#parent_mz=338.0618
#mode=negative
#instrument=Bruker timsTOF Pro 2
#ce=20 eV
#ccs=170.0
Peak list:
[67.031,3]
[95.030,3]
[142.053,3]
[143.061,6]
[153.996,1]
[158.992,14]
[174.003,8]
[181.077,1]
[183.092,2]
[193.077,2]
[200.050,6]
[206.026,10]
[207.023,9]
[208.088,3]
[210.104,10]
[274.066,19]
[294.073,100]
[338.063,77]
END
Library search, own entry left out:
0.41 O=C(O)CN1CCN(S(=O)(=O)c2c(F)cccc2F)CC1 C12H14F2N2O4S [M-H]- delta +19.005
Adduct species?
[M-H]-
Give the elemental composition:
C14H14FN3O4S
For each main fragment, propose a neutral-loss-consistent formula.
294.073 C13H13FN3O2S-; 200.050 C7H10N3O2S-; 174.003 C6H5FNO2S-; 158.992 C6H4FO2S-; 67.031 C3H3N2-
Top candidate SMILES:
O=S(=O)(c1cc(C(=O)O)ccc1F)N1CCC(n2cccn2)C1
